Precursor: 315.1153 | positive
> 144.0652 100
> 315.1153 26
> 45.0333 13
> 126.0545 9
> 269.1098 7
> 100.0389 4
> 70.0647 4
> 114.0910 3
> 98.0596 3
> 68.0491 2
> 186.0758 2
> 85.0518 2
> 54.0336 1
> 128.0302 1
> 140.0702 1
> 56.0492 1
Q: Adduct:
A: [M+H]+
Q: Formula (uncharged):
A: C14H16F2N2O4
Q: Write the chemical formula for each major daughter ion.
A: 269.1098 C13H15F2N2O2+, 144.0652 C6H10NO3+, 126.0545 C6H8NO2+, 100.0389 C4H6NO2+, 45.0333 C2H5O+
Q: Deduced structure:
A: O=C(CC(C(=O)O)N1CCOCC1)Nc1ccc(F)cc1F
Q: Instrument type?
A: Orbitrap ID-X
Q: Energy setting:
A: NCE 20/30/60 merged
